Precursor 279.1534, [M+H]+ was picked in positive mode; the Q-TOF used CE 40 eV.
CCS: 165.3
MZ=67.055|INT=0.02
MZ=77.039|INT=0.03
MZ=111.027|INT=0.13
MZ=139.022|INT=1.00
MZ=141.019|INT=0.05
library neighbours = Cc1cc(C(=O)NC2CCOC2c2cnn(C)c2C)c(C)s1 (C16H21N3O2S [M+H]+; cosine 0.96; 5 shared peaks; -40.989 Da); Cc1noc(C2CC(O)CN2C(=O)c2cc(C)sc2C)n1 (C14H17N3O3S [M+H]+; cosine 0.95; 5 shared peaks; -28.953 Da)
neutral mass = 278.1453
formula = C15H22N2OS
groups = amide, tertiary amine, pyrrolidine, thiophene
smiles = C1CC1N1CCC(CNC(=O)c2cc(C)sc2C)C1
name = N-[(1-cyclopropylpyrrolidin-3-yl)methyl]-2,5-dimethylthiophene-3-carboxamide
